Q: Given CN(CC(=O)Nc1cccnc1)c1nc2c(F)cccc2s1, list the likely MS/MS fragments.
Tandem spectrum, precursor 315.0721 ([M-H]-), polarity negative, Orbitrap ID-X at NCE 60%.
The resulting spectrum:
57.9751 (int. 350); 93.0452 (int. 78) [C5H5N2-]; 151.9968 (int. 1000) [C7H3FNS-]; 165.9998 (int. 102) [C7H3FN2S-]; 181.0233 (int. 150) [C8H6FN2S-]
